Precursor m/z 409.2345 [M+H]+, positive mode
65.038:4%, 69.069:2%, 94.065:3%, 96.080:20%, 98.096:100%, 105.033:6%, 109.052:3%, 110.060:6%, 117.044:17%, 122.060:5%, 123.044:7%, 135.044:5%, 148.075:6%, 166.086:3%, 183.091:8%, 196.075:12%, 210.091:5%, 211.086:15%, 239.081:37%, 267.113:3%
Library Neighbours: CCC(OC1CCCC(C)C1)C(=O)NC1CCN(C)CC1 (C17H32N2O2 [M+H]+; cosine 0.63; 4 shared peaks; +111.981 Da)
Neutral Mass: 408.2274
Formula: C22H28N6O2
Fragments: 148.075 C9H10NO+; 98.096 C6H12N+; 96.080 C6H10N+
Smiles: n1nc(Oc2ccc(CNCC3CCNCC3)cc2OCC)n(-c2ccccc2)n1
Name: N-{3-ethoxy-4-[(1-phenyl-1H-tetraazol-5-yl)oxy]benzyl}-N-(4-piperidinylmethyl)amine
Instrument: Orbitrap ID-X
Collision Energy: NCE 60
